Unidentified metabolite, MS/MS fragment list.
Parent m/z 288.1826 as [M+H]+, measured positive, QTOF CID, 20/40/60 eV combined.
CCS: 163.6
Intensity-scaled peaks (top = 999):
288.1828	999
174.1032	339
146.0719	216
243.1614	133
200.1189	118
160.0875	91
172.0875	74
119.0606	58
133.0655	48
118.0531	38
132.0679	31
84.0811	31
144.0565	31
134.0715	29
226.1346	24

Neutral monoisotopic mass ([M+H]+): 288.1826 - 1.0073 = 287.1753 Da
Candidate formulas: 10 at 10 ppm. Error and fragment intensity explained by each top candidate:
C12H22FN5O2 -1.5 ppm, 20%
C15H21N5O +2.5 ppm, 100%
C13H26N3O2P -3.3 ppm, 16%
C14H26ClN3O -3.9 ppm, 13%
C14H25NO5 +7.1 ppm, 13%
Fragments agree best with C15H21N5O, which has 8 rings plus double bonds and a +2.5 ppm error.
Assign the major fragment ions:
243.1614 C14H19N4+, loss of formamide (or NH3 + CO) (CH3NO)
200.1189 C12H14N3+, loss of C3H8N2O
174.1032 C10H12N3+, loss of C5H10N2O
160.0875 C9H10N3+, loss of C6H12N2O
146.0719 C8H8N3+, loss of C7H14N2O
Pieces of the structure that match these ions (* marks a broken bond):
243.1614 *C(C)N1CCCN(c2nc3ccccc3[nH]2)CC1
200.1189 *CCCN(CC*)c1nc2ccccc2[nH]1
Note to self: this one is CC(C(N)=O)N1CCCN(c2nc3ccccc3[nH]2)CC1, C15H21N5O.
